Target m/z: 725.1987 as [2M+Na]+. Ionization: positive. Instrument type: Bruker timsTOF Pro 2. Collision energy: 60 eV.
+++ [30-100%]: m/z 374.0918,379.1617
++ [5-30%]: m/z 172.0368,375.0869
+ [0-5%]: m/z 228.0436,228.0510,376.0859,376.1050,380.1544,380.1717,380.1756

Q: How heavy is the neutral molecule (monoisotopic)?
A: 351.1041
Q: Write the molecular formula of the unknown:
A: C19H17N3O2S
Q: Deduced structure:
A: c1ccccc1-n1ccnc(SCC(=O)Nc2cccc(C)c2)c1=O
